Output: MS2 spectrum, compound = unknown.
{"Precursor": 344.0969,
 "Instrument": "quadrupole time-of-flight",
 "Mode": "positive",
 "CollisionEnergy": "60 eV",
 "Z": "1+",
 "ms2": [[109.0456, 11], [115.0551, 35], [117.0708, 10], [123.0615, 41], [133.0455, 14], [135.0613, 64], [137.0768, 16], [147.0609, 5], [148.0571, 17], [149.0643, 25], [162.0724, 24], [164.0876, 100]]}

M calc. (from [M+H]+): 344.0969 - 1.0073 = 343.0896 Da
Taking C18H15ClFN3O from the 82 candidates at 10 ppm (+2.5 ppm error, RDBE 12).
Taking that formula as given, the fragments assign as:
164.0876 C10H11FN+, loss of C8H5ClN2O
162.0724 C10H9FN+, loss of C8H7ClN2O
149.0643 C9H8FN+, loss of C9H8ClN2O
148.0571 C9H7FN+, loss of C9H9ClN2O
137.0768 C9H10F+, loss of C9H6ClN3O
135.0613 C9H8F+, loss of C9H8ClN3O
123.0615 C8H8F+, loss of C10H8ClN3O
Output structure Fc1ccc2c(c1)CN(Cc1nc(-c3cccc(Cl)c3)no1)CC2, formula C18H15ClFN3O.
